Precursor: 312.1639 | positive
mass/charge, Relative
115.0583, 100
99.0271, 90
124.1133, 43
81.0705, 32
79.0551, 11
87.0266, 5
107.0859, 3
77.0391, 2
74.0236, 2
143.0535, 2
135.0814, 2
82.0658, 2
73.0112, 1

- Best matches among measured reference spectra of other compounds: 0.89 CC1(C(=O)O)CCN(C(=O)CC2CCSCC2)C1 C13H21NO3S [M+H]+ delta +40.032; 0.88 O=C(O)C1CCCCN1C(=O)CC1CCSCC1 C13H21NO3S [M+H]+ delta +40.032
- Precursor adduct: [M+H]+
- Empirical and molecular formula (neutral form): C16H25NO3S
- Write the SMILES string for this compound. C1CSCCC1CC(=O)N1C(C(=O)O)CC2CCCCC21
- State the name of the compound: 1-[2-(thian-4-yl)acetyl]-octahydro-1H-indole-2-carboxylic acid
- Which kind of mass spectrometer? Bruker timsTOF Pro 2
- Which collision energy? 60 eV
- Collision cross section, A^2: 173.2
